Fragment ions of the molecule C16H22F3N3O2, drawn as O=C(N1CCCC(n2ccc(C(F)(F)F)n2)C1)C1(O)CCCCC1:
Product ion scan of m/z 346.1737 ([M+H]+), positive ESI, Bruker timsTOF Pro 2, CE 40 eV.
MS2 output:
79.055 12
81.071 59
84.082 100
99.081 24
109.066 43
110.065 3
164.144 3
220.106 41
246.086 14
